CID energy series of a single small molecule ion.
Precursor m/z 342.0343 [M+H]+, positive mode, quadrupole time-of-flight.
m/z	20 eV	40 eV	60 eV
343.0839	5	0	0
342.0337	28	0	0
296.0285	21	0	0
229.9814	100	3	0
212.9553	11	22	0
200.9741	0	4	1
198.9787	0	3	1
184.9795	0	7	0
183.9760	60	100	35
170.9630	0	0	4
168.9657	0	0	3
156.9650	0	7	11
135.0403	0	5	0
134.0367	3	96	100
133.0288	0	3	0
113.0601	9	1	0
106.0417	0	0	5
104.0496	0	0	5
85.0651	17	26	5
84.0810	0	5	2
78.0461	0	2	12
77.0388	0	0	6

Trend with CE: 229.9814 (C8H9BrNO2+) dominant early, 134.0367 (C8H6O2+) dominant late.
Which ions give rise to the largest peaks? 296.0285 C13H15BrNO2+; 229.9814 C8H9BrNO2+; 212.9553 C8H6BrO2+; 183.9760 C7H7BrN+; 156.9650 C6H6Br+; 134.0367 C8H6O2+; 85.0651 C5H9O+; 78.0461 C6H6+
Which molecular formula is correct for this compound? C14H16BrNO4
Structure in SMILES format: O=C(NC(C(=O)O)c1ccccc1Br)C1CCOCC1
